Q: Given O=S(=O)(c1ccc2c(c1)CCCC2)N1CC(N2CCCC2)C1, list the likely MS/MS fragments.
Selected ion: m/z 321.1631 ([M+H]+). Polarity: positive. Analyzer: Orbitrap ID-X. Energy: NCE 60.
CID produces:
[55.0542,3];[56.0495,5];[69.0573,4];[84.0807,47];[91.0542,50];[96.0808,4];[97.0886,9];[98.0964,34];[110.0964,69];[116.0621,9];[125.1073,3];[129.0699,14];[131.0856,21];[149.0961,40];[159.0917,100];[195.0475,7]
